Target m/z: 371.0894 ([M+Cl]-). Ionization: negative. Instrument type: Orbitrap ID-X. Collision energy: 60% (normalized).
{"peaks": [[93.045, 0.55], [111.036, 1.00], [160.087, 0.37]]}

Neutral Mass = 336.1198
Candidate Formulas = C16H15F3N4O (+0.6 ppm), C13H16F4N4O2 (-2.8 ppm), C9H22ClFN4O6 (-3.5 ppm), C13H17ClN8O (-4.1 ppm), C14H20F3N2O2P (-4.3 ppm); 34 CHNOPSFCl formulas within 5 ppm
Formula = C16H15F3N4O
Fragments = 160.087 C9H10N3-, 111.036 C5H4FN2-, 93.045 C5H5N2-
Groups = urea, benzene ring, pyridine, piperazine, aryl fluoride
Smiles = O=C(Nc1cc(F)cc(F)c1)N1CCN(c2ncccc2F)CC1
